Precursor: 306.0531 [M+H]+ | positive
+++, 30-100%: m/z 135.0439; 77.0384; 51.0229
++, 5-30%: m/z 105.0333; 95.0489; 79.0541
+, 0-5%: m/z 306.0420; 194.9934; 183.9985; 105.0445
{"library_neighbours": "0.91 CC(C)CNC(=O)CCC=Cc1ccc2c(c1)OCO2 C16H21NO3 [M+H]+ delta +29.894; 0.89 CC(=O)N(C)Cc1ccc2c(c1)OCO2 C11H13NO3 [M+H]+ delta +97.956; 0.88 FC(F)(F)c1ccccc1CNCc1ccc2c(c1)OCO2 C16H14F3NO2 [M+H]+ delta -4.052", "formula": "C15H12ClNO4", "diagnostic_ions": "135.0439 = methylenedioxybenzyl or methoxybenzoyl; 105.0333 = benzoyl; 77.0384 = phenyl", "smiles": "O=C(O)c1cc(NCc2ccc3c(c2)OCO3)ccc1Cl", "name": "5-[(1,3-benzodioxol-5-ylmethyl)amino]-2-chlorobenzoic acid", "instrument": "Orbitrap ID-X, MSn scans merged into one pseudo-MS2", "collision_energy": "stepped or merged NCE 20/40/45/60"}
